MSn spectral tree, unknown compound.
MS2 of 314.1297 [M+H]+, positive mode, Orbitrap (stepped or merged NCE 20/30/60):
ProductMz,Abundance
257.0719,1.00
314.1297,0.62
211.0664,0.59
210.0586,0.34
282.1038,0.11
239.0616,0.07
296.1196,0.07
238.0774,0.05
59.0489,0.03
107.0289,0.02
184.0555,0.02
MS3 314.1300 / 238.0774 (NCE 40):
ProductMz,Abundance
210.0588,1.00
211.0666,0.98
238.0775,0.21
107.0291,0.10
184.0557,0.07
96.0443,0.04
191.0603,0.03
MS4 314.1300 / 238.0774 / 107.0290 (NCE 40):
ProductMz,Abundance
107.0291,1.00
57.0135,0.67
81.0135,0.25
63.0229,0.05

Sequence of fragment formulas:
C17H17FN3O2+, minus C3H8O2 gives C14H9FN3+
- Assigned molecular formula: C17H16FN3O2
- Proposed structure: COCCNC(=O)c1nc2ccccn2c1-c1ccc(F)cc1
